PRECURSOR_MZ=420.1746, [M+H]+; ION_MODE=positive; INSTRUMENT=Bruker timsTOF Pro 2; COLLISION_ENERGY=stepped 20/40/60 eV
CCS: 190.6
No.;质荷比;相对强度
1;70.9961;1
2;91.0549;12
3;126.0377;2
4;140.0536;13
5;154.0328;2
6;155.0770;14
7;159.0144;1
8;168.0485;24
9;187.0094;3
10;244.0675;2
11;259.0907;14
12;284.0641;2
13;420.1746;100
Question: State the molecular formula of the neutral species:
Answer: C24H25N3O2S
Question: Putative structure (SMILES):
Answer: Cc1nc(C(C)C)sc1C(=O)N1CCC(=O)N(Cc2ccccc2)c2ccccc21
Question: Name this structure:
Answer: 1-benzyl-5-[4-methyl-2-(propan-2-yl)-1,3-thiazole-5-carbonyl]-2,3,4,5-tetrahydro-1H-1,5-benzodiazepin-2-one
